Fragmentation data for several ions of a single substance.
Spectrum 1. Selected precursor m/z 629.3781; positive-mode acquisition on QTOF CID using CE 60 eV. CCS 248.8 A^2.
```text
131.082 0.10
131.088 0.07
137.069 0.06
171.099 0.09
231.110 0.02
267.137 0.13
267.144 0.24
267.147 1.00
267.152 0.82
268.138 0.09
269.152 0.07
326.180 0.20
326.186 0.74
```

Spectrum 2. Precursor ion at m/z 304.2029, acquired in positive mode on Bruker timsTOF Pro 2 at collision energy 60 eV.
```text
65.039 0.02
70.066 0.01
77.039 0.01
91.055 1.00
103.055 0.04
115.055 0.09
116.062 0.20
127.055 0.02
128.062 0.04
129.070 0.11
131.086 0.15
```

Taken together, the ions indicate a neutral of 303.1944 from 629.3781 as [2M+Na]+; 303.1956 from 304.2029 as [M+H]+.
{"formula": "C17H25N3O2", "fragments": "from the [M+H]+ precursor, 131.086 C10H11+, 129.070 C10H9+, 116.062 C9H8+, 115.055 C9H7+, 91.055 C7H7+", "smiles": "CC(C)(CC(N)=O)NCC(=O)NC(c1ccccc1)C1CC1"}
